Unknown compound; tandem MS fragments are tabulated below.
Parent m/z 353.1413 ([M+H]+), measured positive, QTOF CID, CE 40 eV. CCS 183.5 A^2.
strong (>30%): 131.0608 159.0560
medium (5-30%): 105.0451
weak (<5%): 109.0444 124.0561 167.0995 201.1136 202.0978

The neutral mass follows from [M+H]+ as 353.1413 - 1.0073 = 352.1340 Da.
Taking C19H17FN4O2 from the 81 candidates at 10 ppm (+1.3 ppm error, RDBE 13).
Assigned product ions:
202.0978 C11H12N3O+, loss of C8H6FNO
201.1136 C11H13N4+, loss of C8H5FO2
167.0995 C9H12FN2+, loss of C10H6N2O2
131.0608 C8H7N2+, loss of C11H11FN2O2
124.0561 C7H7FN+, loss of C12H11N3O2
109.0444 C7H6F+, loss of C12H12N4O2; fluorobenzyl
Proposed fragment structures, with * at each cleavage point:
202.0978 *CCN(*)C(=O)Cc1cn2ccccc2n1
131.0608 *Cc1cn2ccccc2n1
109.0444 *C(*)c1ccccc1F
Output: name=3-(2-fluorophenyl)-4-(2-{imidazo[1,2-a]pyridin-2-yl}acetyl)piperazin-2-one; formula=C19H17FN4O2; smiles=O=C1NCCN(C(=O)Cc2cn3ccccc3n2)C1c1ccccc1F
Isomeric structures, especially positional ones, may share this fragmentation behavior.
